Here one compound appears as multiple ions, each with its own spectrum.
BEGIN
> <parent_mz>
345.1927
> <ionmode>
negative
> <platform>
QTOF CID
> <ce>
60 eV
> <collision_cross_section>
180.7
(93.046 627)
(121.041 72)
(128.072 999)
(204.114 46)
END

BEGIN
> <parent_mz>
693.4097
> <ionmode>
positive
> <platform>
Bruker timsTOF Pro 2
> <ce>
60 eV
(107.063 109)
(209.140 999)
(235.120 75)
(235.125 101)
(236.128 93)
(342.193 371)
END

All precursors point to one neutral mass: 346.2000 from 345.1927 as [M-H]-; 346.2012 from 693.4097 as [2M+H]+.
FORMULA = C18H26N4O3
FRAGMENTS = from the [M-H]- precursor, 204.114 C11H14N3O-, 121.041 C6H5N2O-, 93.046 C5H5N2-
SMILES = O=C(Nc1cnccc1CO)C1CCCN(C(=O)NC2CCCC2)C1
NAME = N1-cyclopentyl-N3-[4-(hydroxymethyl)pyridin-3-yl]piperidine-1,3-dicarboxamide
